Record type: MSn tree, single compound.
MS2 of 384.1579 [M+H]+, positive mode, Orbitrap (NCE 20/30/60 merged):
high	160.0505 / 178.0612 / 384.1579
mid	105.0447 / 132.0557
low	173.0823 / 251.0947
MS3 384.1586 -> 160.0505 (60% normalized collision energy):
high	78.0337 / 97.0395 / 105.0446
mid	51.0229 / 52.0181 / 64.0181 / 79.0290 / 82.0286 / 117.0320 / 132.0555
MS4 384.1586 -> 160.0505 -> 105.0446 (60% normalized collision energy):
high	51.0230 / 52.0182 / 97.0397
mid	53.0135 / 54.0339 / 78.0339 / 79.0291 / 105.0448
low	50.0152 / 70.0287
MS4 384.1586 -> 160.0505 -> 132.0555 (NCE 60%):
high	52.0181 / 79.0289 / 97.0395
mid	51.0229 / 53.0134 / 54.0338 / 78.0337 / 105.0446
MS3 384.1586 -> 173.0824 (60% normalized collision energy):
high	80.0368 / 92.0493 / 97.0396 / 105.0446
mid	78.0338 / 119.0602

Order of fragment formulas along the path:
C20H23ClN5O+ -(C12H17ClN2)-> C8H6N3O+ -(C2HNO)-> C6H5N2+
C20H23ClN5O+ -(C12H17ClN2)-> C8H6N3O+ -(CO)-> C7H6N3+
C20H23ClN5O+ -(C11H14ClNO)-> C9H9N4+
Molecular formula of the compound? C20H22ClN5O. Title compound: N-{[1-(5-chloro-2-methylphenyl)pyrrolidin-3-yl]methyl}-2-methylpyrazolo[1,5-a]pyrimidine-3-carboxamide. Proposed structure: Cc1ccc(Cl)cc1N1CCC(CNC(=O)c2c(C)nn3cccnc23)C1.
